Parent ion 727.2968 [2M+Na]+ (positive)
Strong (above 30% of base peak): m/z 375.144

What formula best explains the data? C19H20N4O3
Fragment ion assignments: 375.144 C19H20N4NaO3+
Anyone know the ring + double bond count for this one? 12
Which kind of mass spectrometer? Bruker timsTOF Pro 2
Which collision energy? stepped 20/40/60 eV
CCS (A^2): 261.4
